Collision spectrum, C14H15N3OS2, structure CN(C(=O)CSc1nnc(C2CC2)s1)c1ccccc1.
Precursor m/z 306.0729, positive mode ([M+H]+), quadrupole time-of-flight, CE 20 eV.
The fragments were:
306.074|0.03 = C14H16N3OS2+
199.000|1.00 = C7H7N2OS2+
123.056|0.09
Ion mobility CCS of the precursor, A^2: 168.9
